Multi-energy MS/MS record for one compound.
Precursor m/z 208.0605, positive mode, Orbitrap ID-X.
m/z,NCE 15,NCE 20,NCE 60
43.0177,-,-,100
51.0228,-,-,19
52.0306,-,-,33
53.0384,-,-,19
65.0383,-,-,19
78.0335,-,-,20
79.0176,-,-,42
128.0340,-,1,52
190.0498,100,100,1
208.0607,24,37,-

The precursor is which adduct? [M+H]+. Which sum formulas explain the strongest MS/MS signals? 190.0498 C10H8NO3+; 79.0176 C5H3O+; 65.0383 C5H5+; 53.0384 C4H5+; 52.0306 C4H4+; 51.0228 C4H3+. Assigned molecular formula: C10H9NO4. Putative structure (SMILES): Cc1cc(-c2oc(C)cc2C(=O)O)no1.
